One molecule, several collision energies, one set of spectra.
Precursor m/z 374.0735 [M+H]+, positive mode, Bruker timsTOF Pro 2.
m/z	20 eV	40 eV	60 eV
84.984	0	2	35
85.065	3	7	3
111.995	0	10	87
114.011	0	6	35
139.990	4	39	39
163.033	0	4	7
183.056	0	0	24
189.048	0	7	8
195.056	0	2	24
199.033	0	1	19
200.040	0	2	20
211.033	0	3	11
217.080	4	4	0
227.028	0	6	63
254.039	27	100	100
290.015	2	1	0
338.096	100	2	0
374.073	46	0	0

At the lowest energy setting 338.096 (C18H16N3O2S+) is the base peak; at the highest, 254.039 (C13H8N3OS+) is.
fragments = 338.096 C18H16N3O2S+; 254.039 C13H8N3OS+; 227.028 C12H7N2OS+; 211.033 C12H7N2S+; 200.040 C11H8N2S+; 199.033 C11H7N2S+; 183.056 C11H7N2O+; 139.990 C6H3ClNO+
formula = C18H16ClN3O2S
smiles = c12ccccc1nc(N(CC1CCCO1)C(=O)c1ccncc1Cl)s2
